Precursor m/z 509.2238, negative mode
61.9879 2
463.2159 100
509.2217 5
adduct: [M+HCOO]-
formula: C21H36O11
smiles: CC12CCC(C(OC3OC(COC4OCC(O)(CO)C4O)C(O)C(O)C3O)C1)C(C)(C)O2
instrument: Orbitrap ID-X
collision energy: 15% (normalized)
